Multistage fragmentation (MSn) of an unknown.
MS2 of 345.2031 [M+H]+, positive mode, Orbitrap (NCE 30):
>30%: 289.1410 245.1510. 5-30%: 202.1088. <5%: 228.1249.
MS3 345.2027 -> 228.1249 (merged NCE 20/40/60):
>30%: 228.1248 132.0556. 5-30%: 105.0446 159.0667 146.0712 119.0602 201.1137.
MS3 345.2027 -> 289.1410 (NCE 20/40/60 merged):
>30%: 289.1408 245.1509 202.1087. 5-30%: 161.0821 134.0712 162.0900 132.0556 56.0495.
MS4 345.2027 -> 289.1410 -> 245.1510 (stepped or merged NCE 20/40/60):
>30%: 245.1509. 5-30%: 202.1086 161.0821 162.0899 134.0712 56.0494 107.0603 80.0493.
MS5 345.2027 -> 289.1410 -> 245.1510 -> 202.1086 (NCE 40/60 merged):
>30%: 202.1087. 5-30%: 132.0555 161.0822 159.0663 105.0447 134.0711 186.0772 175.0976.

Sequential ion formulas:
C17H25N6O2+ -(C5H11NO2)-> C12H14N5+
C17H25N6O2+ -(C4H8)-> C13H17N6O2+ -(CO2)-> C12H17N6+ -(C2H5N)-> C10H12N5+
- Top-ranked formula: C17H24N6O2
- Structure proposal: Cn1cc(-c2cncc(N3CCN(C(=O)OC(C)(C)C)CC3)n2)cn1
